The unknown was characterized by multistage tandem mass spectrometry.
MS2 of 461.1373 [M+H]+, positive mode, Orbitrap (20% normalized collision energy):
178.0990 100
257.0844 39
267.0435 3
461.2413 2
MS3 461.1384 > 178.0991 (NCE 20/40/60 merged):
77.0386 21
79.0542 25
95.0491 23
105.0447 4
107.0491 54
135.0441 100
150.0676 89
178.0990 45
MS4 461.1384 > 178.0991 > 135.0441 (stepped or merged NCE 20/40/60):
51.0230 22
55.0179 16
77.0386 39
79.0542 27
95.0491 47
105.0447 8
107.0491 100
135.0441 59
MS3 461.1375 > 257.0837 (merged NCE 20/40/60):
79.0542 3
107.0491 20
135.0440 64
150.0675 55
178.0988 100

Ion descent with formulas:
C22H25N2O7S+ -(C11H11N2O5S)-> C11H14O2+ -(C3H7)-> C8H7O2+
C22H25N2O7S+ -(C10H8N2O3)-> C12H17O4S+
1. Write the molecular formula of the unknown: C22H24N2O7S
2. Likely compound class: Organoheterocyclic compounds > Isoindoles and derivatives > Isoindolines
3. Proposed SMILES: CCOc1cc(C(CS(C)(=O)=O)N2C(=O)c3cccc(NC(C)=O)c3C2=O)ccc1OC
4. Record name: Apremilast
